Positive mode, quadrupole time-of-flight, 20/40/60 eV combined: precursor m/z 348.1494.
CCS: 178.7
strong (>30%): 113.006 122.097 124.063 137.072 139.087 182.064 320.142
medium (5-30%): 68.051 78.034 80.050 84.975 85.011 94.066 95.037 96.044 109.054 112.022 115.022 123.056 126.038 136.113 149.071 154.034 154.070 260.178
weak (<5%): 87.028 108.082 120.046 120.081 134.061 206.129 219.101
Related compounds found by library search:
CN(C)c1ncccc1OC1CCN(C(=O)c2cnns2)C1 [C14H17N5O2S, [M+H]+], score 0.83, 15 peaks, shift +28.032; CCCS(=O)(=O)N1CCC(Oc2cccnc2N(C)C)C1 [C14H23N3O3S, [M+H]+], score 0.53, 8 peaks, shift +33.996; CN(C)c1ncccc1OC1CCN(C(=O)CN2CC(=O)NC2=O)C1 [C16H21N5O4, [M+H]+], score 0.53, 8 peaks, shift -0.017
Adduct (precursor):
[M+H]+
Chemical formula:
C16H21N5O2S
Any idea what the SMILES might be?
CCc1nnsc1C(=O)N1CCC(Oc2cccnc2N(C)C)C1
